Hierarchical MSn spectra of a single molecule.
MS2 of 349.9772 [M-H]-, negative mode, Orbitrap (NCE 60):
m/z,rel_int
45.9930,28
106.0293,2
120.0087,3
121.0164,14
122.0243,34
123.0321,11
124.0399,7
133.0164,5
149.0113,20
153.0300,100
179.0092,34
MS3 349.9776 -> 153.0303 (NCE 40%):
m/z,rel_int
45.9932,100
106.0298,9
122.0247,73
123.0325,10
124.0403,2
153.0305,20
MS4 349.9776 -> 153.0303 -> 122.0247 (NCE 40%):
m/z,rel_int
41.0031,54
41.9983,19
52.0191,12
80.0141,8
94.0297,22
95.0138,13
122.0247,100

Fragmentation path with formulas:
C13H9BrN3O4- -(C7H4BrNO)-> C6H5N2O3- -(HNO)-> C6H4NO2-
1. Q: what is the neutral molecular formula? C13H10BrN3O4
2. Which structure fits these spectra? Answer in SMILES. O=C(Nc1ccc([N+](=O)[O-])cc1O)Nc1ccccc1Br
